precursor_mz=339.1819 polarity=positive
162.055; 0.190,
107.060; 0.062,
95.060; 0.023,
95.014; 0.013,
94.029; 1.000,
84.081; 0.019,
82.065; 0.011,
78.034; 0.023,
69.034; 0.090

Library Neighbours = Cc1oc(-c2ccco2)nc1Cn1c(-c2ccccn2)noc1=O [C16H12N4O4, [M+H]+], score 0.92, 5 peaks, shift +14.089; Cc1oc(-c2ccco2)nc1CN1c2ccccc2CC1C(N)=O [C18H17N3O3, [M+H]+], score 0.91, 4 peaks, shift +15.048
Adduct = [M+H]+
Candidate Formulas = C19H22N4O2 (+1.0 ppm), C16H26ClF3N2 (+2.8 ppm), C17H27N2O3P (-3.9 ppm), C17H21F3N4 (+8.3 ppm), C14H20F2N8 (-9.7 ppm); 39 CHNOPSFCl formulas within 10 ppm
Formula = C19H22N4O2
Precursor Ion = C19H23N4O2+
Fragments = 162.055 C9H8NO2+; 94.029 C5H4NO+; 69.034 C4H5O+
Rdbe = 11
Smiles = Cc1oc(-c2ccco2)nc1CN1CCC(CNc2ccccn2)C1
Name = N-[(1-{[2-(furan-2-yl)-5-methyl-1,3-oxazol-4-yl]methyl}pyrrolidin-3-yl)methyl]pyridin-2-amine
Instrument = Bruker timsTOF Pro 2
Collision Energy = 60 eV
Ccs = 176.2
